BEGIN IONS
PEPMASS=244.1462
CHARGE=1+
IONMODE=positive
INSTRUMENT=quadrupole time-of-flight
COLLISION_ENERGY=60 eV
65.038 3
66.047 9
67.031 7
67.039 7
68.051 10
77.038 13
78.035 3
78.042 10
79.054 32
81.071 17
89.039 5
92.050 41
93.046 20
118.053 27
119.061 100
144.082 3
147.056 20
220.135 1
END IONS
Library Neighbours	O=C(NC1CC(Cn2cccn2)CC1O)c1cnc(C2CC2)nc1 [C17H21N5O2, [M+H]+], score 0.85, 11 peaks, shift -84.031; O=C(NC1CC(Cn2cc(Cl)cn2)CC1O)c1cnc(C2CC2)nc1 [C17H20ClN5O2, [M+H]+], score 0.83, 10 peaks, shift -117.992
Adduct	[M+H-CH3OH]+
Candidate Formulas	C14H26ClNO2 (-0.2 ppm), C12H22FN3O3 (+2.2 ppm), C8H21N9S (+3.9 ppm), C15H21N3O2 (+6.4 ppm), C10H19F2N7 (-6.8 ppm); 10 CHNOPSFCl formulas within 10 ppm
Formula	C15H21N3O2
Groups	amide, methoxy, pyrimidine
Smiles	COCC1(CCNC(=O)c2cnc(C3CC3)nc2)CC1
Name	2-cyclopropyl-N-{2-[1-(methoxymethyl)cyclopropyl]ethyl}pyrimidine-5-carboxamide
